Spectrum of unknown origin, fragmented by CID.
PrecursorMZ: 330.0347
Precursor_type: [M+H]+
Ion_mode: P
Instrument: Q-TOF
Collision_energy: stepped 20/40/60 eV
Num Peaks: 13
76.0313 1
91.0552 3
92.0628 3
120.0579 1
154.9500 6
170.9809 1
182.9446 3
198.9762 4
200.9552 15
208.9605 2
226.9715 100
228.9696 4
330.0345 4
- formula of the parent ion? C13H17BrNO4+
- State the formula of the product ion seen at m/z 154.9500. C6H4Br+
- Give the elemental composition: C13H16BrNO4
- Equivalents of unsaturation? 6
- Assigned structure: CN(CCC(=O)O)Cc1cc2c(cc1Br)OCCO2
- Assigned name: 3-{[(7-bromo-2,3-dihydro-1,4-benzodioxin-6-yl)methyl](methyl)amino}propanoic acid
